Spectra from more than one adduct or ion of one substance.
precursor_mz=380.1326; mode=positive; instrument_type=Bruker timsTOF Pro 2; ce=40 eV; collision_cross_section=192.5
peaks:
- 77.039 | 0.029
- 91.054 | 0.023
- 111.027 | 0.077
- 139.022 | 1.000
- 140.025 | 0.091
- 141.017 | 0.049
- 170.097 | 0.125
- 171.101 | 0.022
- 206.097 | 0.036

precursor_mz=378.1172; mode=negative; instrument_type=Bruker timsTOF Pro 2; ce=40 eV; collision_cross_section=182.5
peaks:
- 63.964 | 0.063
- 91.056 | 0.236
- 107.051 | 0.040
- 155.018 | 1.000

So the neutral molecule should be 379.1253 from 380.1326 as [M+H]+; 379.1245 from 378.1172 as [M-H]-.
MolecularFormula:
C22H21NO3S
Peak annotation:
from the [M-H]- precursor, 155.018 C7H7O2S-, 91.056 C7H7-, 63.964 O2S-
Any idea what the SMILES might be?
S(=O)(=O)(CCC(=O)Nc1ccccc1-c1ccccc1)c1ccc(C)cc1
